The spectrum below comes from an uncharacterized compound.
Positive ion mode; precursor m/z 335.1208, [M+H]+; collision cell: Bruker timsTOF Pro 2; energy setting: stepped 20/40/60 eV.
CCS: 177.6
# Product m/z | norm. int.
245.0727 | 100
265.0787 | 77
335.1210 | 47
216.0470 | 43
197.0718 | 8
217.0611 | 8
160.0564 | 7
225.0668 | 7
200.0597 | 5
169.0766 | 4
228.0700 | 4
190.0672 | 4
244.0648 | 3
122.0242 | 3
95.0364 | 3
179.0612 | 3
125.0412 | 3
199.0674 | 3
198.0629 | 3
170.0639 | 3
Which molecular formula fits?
C17H16F2N2O3
What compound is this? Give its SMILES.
O=C(Nc1cccc(C(F)F)c1)c1ccnc(OC2CCOC2)c1
